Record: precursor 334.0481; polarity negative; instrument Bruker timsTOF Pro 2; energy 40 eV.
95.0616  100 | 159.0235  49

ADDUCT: [M-H]-
NEUTRAL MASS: 335.0551
FORMULA: C12H12F3N3O3S
FRAGMENTS: 159.0235 C5H7N2O2S-, 95.0616 C5H7N2-
GROUPS: phenol, aniline nitrogen, sulfonamide, benzene ring, pyrazole, trifluoromethyl
SMILES: CCn1cc(S(=O)(=O)Nc2cc(C(F)(F)F)ccc2O)cn1
